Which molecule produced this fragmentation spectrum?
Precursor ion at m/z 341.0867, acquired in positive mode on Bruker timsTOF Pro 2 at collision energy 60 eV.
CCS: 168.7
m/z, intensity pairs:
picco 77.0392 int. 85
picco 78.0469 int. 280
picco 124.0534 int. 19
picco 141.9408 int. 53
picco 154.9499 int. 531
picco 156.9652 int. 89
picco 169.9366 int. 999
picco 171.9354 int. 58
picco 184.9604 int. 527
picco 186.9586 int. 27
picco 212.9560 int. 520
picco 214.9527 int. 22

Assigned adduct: [M+H]+. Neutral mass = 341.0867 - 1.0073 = 340.0794 Da.
Allowing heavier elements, C15H21BrN2O2 fits at +2.3 ppm (RDBE 6).
Fragment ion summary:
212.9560 C8H6BrO2+, loss of C7H16N2
184.9604 C7H6BrO+, loss of C8H16N2O
169.9366 C6H3BrO+, loss of C9H19N2O
154.9499 C6H4Br+, loss of C9H18N2O2
78.0469 C6H6+, loss of C9H16BrN2O2
Spectrum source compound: COc1ccc(Br)c(C(=O)N2CCCC(C(C)N)C2)c1, C15H21BrN2O2.
